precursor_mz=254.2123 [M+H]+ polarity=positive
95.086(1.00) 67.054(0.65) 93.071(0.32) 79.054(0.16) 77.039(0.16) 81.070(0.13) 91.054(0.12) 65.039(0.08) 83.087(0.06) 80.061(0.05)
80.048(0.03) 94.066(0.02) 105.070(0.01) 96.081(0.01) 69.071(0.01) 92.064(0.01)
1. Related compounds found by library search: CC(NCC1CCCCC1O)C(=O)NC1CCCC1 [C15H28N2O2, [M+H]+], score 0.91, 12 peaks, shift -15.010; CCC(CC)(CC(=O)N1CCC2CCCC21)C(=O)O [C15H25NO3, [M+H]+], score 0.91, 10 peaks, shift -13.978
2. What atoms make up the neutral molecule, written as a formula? C15H27NO2
3. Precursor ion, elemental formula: C15H28NO2+
4. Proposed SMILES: COC(=O)C1CCCCCC1NC1CCCCC1
5. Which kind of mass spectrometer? Bruker timsTOF Pro 2
6. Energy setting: 60 eV
7. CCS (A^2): 160.9
